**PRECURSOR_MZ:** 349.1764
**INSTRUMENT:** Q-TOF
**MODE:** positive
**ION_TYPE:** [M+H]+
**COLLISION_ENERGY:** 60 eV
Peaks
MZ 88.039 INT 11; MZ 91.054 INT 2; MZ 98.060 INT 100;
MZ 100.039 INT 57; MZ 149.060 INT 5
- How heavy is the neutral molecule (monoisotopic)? 348.1685
- Give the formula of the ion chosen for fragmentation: C18H25N2O5+
- Major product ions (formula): 149.060 C9H9O2+, 100.039 C4H6NO2+, 98.060 C5H8NO+, 88.039 C3H6NO2+
- To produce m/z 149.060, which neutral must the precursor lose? C9H16N2O3
- Which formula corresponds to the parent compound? C18H24N2O5
- What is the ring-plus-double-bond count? 8
- Translate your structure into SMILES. CC1(C)Cc2cccc(OCCNC(=O)CCN3CCOC3=O)c2O1
